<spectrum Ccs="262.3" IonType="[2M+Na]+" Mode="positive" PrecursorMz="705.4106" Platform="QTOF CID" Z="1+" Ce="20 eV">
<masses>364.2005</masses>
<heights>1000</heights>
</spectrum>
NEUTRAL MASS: 341.2103
FORMULA: C20H27N3O2
